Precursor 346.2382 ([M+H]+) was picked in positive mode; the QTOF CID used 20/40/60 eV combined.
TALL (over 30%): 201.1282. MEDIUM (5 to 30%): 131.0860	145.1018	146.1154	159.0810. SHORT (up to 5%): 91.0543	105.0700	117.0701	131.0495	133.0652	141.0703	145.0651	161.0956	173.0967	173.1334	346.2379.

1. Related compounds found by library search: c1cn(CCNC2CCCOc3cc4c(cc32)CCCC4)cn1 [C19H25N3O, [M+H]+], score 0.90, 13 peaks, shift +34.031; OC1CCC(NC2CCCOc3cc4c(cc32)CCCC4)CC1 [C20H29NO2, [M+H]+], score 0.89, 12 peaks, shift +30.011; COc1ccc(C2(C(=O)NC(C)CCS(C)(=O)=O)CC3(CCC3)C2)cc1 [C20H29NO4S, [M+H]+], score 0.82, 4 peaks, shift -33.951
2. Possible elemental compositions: C21H31NO3 (+1.5 ppm), C19H28FN5 (-5.7 ppm), C16H29F2N5O (-9.0 ppm); 14 CHNOPSFCl formulas within 10 ppm
3. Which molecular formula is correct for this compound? C21H31NO3
4. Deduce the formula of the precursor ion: C21H32NO3+
5. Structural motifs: alcohol; secondary amine; benzene ring
6. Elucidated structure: OCC(CNC1CCCOc2cc3c(cc21)CCCC3)C1CCOC1
